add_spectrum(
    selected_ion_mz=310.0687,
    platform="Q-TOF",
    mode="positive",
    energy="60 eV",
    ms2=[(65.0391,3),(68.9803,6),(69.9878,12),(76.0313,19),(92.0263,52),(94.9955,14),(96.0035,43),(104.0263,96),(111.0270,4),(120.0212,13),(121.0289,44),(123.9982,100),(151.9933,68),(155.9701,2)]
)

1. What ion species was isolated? [M+H]+
2. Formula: C13H15N3O2S2
3. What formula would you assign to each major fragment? 111.0270 C6H7S+; 96.0035 C5H4S+; 94.9955 C5H3S+; 76.0313 C6H4+
4. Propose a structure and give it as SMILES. CC(C)c1nsc(NC(=O)c2ccc(S(C)=O)cc2)n1
